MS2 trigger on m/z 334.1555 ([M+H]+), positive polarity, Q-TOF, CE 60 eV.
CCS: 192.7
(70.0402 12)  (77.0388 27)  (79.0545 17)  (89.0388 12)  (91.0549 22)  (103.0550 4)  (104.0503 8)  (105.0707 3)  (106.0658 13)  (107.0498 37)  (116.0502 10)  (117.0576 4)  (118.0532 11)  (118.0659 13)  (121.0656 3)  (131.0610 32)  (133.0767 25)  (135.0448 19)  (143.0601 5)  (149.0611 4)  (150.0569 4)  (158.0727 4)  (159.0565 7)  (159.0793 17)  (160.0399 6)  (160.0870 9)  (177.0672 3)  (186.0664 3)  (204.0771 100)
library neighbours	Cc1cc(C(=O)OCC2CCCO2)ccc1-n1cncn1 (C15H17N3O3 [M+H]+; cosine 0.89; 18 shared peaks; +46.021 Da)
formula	C20H19N3O2
rdbe	13
groups	ester; benzene ring
smiles	Cc1cc(C(=O)OC2(Cc3ccccc3)CC2)ccc1-n1cncn1
